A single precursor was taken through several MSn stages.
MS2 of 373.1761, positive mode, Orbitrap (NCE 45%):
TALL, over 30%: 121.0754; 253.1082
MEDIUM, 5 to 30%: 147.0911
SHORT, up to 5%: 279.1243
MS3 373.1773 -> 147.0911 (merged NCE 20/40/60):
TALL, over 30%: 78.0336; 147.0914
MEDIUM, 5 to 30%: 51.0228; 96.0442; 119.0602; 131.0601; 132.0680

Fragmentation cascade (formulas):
C21H21N6O+ -(C12H10N4O)-> C9H11N2+
How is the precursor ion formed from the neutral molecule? [M+H]+. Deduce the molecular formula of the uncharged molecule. C21H20N6O. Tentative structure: Cc1nc(N2CCN(c3ccccn3)CC2)nc2oc(-c3ccccc3)nc12. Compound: 1-{7-METHYL-2-PHENYL-[1,3]OXAZOLO[5,4-D]PYRIMIDIN-5-YL}-4-(PYRIDIN-2-YL)PIPERAZINE.
